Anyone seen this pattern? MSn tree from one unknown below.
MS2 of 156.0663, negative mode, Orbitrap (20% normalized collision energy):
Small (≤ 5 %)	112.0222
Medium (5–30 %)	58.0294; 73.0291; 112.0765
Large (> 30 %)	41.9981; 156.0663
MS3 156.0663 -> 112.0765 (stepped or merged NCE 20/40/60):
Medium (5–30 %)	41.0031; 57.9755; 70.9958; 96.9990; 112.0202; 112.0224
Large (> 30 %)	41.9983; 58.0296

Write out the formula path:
C7H10NO3- -(CO2)-> C6H10NO-
Adduct	[M-H]-
Formula	C7H11NO3
Smiles	CC(C(=O)O)C1CCC(=O)N1
